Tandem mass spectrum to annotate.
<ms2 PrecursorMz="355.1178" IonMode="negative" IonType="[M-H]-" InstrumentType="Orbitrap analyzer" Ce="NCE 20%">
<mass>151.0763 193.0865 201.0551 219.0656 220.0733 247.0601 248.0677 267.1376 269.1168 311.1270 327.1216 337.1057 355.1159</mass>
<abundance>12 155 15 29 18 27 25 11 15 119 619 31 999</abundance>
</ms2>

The [M-H]- assignment implies a neutral mass of 355.1178 + 1.0073 = 356.1251 Da.
For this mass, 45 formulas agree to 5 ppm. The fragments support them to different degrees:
C15H21ClN4O4 -0.2 ppm, 100%
C14H21N4O5P +0.3 ppm, 100%
C10H18F2N6O6 -1.4 ppm, 100%
C20H20O6 -2.6 ppm, 100%
Result: C20H20O6 (-2.6 ppm, RDBE 11). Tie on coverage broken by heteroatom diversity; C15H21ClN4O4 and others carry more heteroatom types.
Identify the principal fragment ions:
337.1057 C20H17O5-, loss of water (H2O)
327.1216 C19H19O5-, loss of carbon monoxide (CO)
311.1270 C19H19O4-, loss of CO2
193.0865 C11H13O3-, loss of C9H6O3
Proposed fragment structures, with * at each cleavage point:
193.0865 *Oc1c(*)c(O)cc(O)c1CC=C(C)C
The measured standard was (2S,3S)-3,5,7-Trihydroxy-2-(4-hydroxyphenyl)-8-(3-methylbut-2-enyl)-2,3-dihydrochromen-4-one (C20H20O6), SMILES CC(C)=CCc1c(O)cc(O)c2c1OC(c1ccc(O)cc1)C(O)C2=O.
What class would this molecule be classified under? Flavans
